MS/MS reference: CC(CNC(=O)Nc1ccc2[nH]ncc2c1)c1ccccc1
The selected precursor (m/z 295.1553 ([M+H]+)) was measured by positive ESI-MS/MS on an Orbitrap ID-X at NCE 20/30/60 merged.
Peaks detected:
(80.0492,149);(91.0540,951);(107.0602,417);(117.0446,103);(119.0854,586);(132.0555,56);(133.0634,64);(134.0712,999);(136.1120,286);(160.0506,127);(295.1555,494)
